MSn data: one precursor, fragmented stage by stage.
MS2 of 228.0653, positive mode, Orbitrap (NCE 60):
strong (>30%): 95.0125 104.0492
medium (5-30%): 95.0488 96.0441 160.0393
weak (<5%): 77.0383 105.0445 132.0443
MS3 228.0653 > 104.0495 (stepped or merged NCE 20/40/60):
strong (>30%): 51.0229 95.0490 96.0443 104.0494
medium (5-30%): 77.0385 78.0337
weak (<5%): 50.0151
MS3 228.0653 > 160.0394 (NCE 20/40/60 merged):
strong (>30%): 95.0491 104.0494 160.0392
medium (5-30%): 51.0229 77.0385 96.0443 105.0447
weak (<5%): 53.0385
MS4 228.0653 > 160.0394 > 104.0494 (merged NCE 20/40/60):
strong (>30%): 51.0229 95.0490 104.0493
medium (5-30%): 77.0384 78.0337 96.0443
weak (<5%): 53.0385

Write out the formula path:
C13H10NO3+ -(C6H4O3)-> C7H6N+
C13H10NO3+ -(C4H4O)-> C9H6NO2+ -(C2O2)-> C7H6N+
Q: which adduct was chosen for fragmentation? [M+H-H2O]+. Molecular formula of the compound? C13H11NO4. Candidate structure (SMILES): Cc1cccc(C(=O)O)c1NC(=O)c1ccco1.
